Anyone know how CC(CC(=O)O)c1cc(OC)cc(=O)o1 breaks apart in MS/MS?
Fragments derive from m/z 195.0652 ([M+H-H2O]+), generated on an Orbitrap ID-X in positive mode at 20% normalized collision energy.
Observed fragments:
**LARGE (over 30%)** 125.0594
**MEDIUM (5 to 30%)** 97.0645, 111.0437, 111.0801, 125.0231, 139.0754, 167.0703, 195.0655
**SMALL (up to 5%)** 45.0334, 89.0593, 107.0489
